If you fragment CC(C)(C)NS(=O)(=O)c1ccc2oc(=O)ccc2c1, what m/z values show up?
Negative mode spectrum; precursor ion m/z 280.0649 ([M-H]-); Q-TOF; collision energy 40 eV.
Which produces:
strong (>30%): 224.0029 [C9H6NO4S-] 208.9921 [C9H5O4S-] 184.0320 145.0295 [C9H5O2-]
medium (5-30%): 280.0662 [C13H14NO4S-] 170.0226 117.0355 [C8H5O-] 105.0346
